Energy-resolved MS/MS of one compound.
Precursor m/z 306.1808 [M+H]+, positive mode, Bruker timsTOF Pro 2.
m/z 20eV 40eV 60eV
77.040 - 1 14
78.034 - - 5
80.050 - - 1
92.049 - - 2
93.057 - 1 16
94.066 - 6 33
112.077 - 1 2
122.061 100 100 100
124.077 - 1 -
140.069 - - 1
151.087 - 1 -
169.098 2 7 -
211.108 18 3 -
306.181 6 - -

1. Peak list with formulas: 211.108 C10H15N2O3+; 122.061 C7H8NO+; 94.066 C6H8N+; 93.057 C6H7N+; 77.040 C6H5+
2. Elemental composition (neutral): C16H23N3O3
3. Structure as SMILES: CC(=O)N1CCOC2CCN(C(=O)c3c(C)ccn3C)CC21
